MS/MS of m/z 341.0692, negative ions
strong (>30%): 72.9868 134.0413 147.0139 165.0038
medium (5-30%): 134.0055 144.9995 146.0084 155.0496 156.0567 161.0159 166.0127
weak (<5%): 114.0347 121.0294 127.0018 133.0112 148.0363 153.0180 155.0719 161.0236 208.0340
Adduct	[M-H]-
Candidate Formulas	C10H19ClN4O5S (0.0 ppm), C14H13F3N4OS (+0.8 ppm), C11H11F5N4O3 (+3.9 ppm), C11H18O12 (-9.8 ppm); 102 CHNOPSFCl formulas within 10 ppm
Formula	C14H13F3N4OS
Fragments	208.0340 C9H7FN3S-
Smiles	O=C(Nc1nnc(Cc2ccccc2F)s1)NC1(C(F)F)CC1
Name	3-[1-(difluoromethyl)cyclopropyl]-1-{5-[(2-fluorophenyl)methyl]-1,3,4-thiadiazol-2-yl}urea
Instrument	Bruker timsTOF Pro 2
Collision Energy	60 eV
Ccs	180.6
